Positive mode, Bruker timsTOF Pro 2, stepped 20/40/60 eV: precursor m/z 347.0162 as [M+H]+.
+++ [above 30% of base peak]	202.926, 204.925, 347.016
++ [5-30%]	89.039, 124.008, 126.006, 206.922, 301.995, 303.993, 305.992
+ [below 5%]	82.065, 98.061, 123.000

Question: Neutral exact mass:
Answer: 346.0084
Question: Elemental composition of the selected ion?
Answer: C13H17BrClN2O2+
Question: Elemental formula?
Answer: C13H16BrClN2O2
Question: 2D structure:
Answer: NC(=O)C1(O)CCCN(Cc2cc(Br)ccc2Cl)C1
Question: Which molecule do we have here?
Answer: 1-[(5-bromo-2-chlorophenyl)methyl]-3-hydroxypiperidine-3-carboxamide
